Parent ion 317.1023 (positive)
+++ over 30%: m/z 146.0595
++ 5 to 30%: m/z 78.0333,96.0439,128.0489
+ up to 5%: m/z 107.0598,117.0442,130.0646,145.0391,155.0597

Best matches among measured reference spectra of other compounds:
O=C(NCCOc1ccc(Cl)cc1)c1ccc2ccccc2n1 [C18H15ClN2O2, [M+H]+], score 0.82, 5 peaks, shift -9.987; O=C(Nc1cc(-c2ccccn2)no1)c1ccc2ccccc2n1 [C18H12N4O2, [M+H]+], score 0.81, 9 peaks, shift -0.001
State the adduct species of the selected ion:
[M+H]+
Composition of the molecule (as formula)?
C18H12N4O2
Which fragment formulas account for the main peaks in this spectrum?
145.0391 C8H5N2O+; 128.0489 C9H6N+; 117.0442 C7H5N2+; 78.0333 C5H4N+
Structure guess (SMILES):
O=C(Nc1cc(-c2ccccn2)no1)c1nccc2ccccc12
State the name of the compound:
N-[3-(PYRIDIN-2-YL)-1,2-OXAZOL-5-YL]ISOQUINOLINE-1-CARBOXAMIDE
Instrument:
Orbitrap ID-X
Collision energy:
60% (normalized)
